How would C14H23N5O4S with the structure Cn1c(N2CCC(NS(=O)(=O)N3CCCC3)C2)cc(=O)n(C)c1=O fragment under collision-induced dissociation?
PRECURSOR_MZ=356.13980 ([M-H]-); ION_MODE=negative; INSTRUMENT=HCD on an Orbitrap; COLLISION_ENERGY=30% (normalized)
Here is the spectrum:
64.96971 = 13; 77.96502 = 8; 91.98061 = 13; 134.02760 = 4; 149.03831 = 100; 149.07124 = 5; 178.06149 = 21; 180.07726 = 8; 189.06957 = 10; 221.10371 = 31; 313.09667 = 5; 356.13886 = 33
